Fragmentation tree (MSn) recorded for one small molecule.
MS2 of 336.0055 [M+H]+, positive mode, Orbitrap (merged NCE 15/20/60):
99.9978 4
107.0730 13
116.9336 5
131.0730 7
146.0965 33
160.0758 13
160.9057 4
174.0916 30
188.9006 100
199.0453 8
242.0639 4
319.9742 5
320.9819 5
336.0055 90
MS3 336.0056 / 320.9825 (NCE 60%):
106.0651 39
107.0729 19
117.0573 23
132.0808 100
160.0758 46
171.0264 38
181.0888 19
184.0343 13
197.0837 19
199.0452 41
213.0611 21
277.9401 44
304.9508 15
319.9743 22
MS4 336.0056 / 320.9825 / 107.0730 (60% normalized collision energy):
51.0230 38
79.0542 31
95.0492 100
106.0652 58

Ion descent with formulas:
C15H15BrNOS+, minus CH3 gives C14H12BrNOS+, minus C7H3BrOS gives C7H9N+
1. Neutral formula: C15H14BrNOS
2. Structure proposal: C(=O)(C=Cc1ccc(N(C)C)cc1)c1ccc(Br)s1
